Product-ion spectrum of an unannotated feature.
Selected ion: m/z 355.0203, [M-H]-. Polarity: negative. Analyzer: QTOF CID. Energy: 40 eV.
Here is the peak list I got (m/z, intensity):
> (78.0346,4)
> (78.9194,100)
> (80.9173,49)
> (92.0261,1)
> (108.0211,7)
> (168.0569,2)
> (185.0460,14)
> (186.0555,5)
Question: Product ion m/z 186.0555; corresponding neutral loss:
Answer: C7H6Br
Question: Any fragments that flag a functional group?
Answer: 78.9194 = bromide
Question: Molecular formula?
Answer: C16H13BrN4O
Question: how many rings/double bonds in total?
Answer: 12
Question: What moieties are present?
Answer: amide, benzene ring, pyridine, pyrazole, aryl bromide
Question: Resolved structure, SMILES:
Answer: O=C(Nc1ccnn1Cc1ccccc1Br)c1cccnc1
